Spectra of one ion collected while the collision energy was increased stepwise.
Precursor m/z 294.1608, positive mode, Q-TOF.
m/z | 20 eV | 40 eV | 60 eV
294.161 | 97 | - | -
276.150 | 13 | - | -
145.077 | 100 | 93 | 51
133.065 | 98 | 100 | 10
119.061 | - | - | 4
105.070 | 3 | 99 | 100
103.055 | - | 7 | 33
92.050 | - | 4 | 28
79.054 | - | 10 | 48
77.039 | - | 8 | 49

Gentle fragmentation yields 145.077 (C9H9N2+) as the main ion, while stronger fragmentation makes 105.070 (C8H9+) the main ion.
Adduct: [M+H]+
Fragments: 276.150 C18H18N3+, 145.077 C9H9N2+, 133.065 C9H9O+, 105.070 C8H9+, 103.055 C8H7+, 77.039 C6H5+
Formula: C18H19N3O
Smiles: Cc1ccc(C)c(C(=O)NCCc2nc3ccccc3[nH]2)c1
Name: N-[2-(1H-1,3-benzodiazol-2-yl)ethyl]-2,5-dimethylbenzamide
